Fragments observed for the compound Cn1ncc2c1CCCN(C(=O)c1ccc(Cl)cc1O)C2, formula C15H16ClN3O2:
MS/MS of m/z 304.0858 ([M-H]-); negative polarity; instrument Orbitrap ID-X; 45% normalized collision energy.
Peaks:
strong (>30%): 126.9950 [C6H4ClO-] 304.0850 [C15H15ClN3O2-]
medium (5-30%): 170.0007 [C7H5ClNO2-] 154.9899 [C7H4ClO2-] 125.9870 41.9980 [CNO-] 95.0249
